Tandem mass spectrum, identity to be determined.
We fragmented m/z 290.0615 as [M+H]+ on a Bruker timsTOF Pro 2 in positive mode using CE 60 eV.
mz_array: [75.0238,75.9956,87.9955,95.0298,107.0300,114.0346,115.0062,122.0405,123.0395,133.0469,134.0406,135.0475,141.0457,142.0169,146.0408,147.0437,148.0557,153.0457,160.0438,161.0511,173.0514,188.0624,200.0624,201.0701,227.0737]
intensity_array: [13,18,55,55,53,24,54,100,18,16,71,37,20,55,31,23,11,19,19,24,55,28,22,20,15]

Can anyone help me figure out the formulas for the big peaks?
161.0511 C9H6FN2+, 160.0438 C9H5FN2+, 146.0408 C9H5FN+, 115.0062 C4H4ClN2+, 95.0298 C6H4F+, 75.0238 C6H3+
Annotate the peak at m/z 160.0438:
C9H5FN2+
How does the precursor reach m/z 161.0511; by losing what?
C4H4ClN3
Suggest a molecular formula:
C13H9ClFN5
Please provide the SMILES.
Fc1ccccc1-n1cc(Nc2ncncc2Cl)cn1
